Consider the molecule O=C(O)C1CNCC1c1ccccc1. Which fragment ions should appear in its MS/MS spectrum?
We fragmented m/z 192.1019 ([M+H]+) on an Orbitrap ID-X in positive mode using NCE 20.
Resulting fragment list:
117.070  2 / 129.070  26 / 131.086  3 / 145.065  37 / 146.096  2 / 156.081  3 / 157.065  3 / 174.091  100 / 192.102  53
